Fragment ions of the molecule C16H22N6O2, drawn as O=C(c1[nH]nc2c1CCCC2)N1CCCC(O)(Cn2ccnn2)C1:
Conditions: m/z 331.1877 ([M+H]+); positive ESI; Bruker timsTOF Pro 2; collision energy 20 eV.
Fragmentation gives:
94.066 <2> = C6H8N+
96.082 <50> = C6H10N+
149.072 <85> = C8H9N2O+
155.118 <2>
165.114 <12> = C8H13N4+
183.125 <5> = C8H15N4O+
232.145 <16> = C13H18N3O+
244.145 <30> = C14H18N3O+
248.140 <3> = C13H18N3O2+
262.156 <6> = C14H20N3O2+
303.183 <13>
313.178 <6> = C16H21N6O+
331.188 <100> = C16H23N6O2+
CCS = 174.9
